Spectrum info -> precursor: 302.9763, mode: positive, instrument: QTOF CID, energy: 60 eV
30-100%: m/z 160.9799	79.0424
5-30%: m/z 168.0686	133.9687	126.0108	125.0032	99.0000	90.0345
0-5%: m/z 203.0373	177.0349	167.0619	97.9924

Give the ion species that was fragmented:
[M+H]+
Monoisotopic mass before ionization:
301.9684
What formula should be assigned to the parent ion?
C11H9Cl2N2O2S+
Key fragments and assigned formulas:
126.0108 C6H5ClN+; 90.0345 C6H4N+; 79.0424 C5H5N+
Interpret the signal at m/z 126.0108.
C6H5ClN+
Going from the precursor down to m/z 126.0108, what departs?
C5H4ClNO2S
Formula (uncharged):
C11H8Cl2N2O2S
What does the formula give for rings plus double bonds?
8
Which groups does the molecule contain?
aniline nitrogen; sulfonamide; benzene ring; pyridine; aryl chloride
Predicted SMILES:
O=S(=O)(Nc1cccc(Cl)c1Cl)c1cccnc1
